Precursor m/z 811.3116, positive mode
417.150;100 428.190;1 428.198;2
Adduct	[2M+Na]+
Formula	C22H20F2N4O
Instrument	Bruker timsTOF Pro 2
Collision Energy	40 eV
Ccs	284.7
